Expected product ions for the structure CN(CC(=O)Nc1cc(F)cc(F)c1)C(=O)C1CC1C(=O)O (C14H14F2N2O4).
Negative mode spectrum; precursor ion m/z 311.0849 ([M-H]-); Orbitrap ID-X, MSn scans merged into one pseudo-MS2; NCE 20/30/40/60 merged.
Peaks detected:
87.011	16
88.019	37
108.026	16
128.032	100
138.056	15
183.012	9
199.069	93
311.084	29
